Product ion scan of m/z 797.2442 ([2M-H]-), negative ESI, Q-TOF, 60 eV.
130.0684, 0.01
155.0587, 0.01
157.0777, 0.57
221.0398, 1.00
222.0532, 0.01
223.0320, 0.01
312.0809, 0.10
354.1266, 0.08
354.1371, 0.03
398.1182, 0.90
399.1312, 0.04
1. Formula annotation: C20H21N3O4S
2. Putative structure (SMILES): N(c1ccc(C(C)(C)C(=O)O)cc1)S(=O)(=O)c1cnn(-c2ccc(C)cc2)c1
